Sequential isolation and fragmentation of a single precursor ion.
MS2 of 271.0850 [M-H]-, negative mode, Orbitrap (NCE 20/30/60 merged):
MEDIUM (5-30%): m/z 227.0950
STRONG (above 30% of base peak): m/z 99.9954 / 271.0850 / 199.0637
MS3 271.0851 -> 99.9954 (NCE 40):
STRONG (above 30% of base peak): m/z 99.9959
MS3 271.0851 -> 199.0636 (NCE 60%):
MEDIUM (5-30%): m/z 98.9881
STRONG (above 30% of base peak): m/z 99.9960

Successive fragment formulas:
C12H16ClN2O3- -(C8H13NO3)-> C4H3ClN-
C12H16ClN2O3- -(C3H4O2)-> C9H12ClN2O-
1. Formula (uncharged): C12H17ClN2O3
2. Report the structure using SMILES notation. CCn1cc(Cl)cc1C(=O)NC(C(=O)O)C(C)C
3. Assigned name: (2R)-2-[(4-chloro-1-ethyl-1H-pyrrol-2-yl)formamido]-3-methylbutanoic acid
